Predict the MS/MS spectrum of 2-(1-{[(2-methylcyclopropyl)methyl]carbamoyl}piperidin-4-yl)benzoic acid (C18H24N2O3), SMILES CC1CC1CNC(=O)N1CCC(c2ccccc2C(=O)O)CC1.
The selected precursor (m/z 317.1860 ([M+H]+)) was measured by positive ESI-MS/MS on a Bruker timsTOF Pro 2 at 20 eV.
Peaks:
117.071=48 "C9H9+"
143.086=105 "C11H11+"
145.102=71 "C11H13+"
159.081=71 "C11H11O+"
171.081=196 "C12H11O+"
185.060=32 "C12H9O2+"
188.108=335 "C12H14NO+"
189.092=89 "C12H13O2+"
206.119=385 "C12H16NO2+"
214.087=129 "C13H12NO2+"
232.098=933 "C13H14NO3+"
317.187=1000 "C18H25N2O3+"
